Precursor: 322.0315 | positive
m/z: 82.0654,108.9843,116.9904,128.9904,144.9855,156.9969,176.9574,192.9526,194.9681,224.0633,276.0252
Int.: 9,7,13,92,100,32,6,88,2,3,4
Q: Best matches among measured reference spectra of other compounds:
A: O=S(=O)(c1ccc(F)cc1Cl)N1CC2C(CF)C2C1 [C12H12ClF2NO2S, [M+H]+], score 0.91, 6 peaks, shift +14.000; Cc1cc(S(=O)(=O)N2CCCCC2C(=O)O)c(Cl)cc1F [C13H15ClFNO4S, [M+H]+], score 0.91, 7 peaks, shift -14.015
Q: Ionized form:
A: [M+H]+
Q: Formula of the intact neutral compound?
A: C12H13ClFNO4S
Q: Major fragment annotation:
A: 276.0252 C11H12ClFNO2S+; 192.9526 C6H3ClFO2S+; 176.9574 C6H3ClFOS+; 128.9904 C6H3ClF+; 108.9843 C6H2Cl+; 82.0654 C5H8N+
Q: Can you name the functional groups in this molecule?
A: carboxylic acid; sulfonamide; benzene ring; pyrrolidine; aryl fluoride; aryl chloride
Q: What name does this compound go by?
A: rac-(3R,4R)-1-(2-chloro-6-fluorobenzenesulfonyl)-4-methylpyrrolidine-3-carboxylic acid
Q: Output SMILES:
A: CC1CN(S(=O)(=O)c2c(F)cccc2Cl)CC1C(=O)O
Q: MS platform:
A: Bruker timsTOF Pro 2
Q: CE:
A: 40 eV
Q: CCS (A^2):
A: 158.8
